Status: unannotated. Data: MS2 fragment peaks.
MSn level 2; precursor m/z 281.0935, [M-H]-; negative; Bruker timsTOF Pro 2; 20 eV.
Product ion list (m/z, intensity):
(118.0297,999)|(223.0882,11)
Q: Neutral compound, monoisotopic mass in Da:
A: 282.1004
Q: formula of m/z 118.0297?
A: C7H4NO-
Q: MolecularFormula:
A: C16H14N2O3
Q: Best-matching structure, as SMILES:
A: COc1ccc(NC(=O)COc2ccccc2C#N)cc1
